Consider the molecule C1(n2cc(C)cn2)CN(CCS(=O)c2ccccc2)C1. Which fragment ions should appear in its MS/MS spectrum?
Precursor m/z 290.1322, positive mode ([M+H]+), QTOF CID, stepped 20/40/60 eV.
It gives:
80.0499:44[C5H6N+] 81.0462:132[C4H5N2+] 82.0529:114[C4H6N2+] 82.0657:485[C5H8N+] 83.0619:327[C4H7N2+] 94.0658:30[C6H8N+] 95.0612:51[C5H7N2+] 107.0611:230[C6H7N2+] 108.0690:422[C6H8N2+] 121.0769:348[C7H9N2+] 123.0269:41[C7H7S+] 136.0875:33[C7H10N3+] 137.0950:35 164.1190:999[C9H14N3+] 208.0799:23[C11H14NOS+] 290.1328:285[C15H20N3OS+]
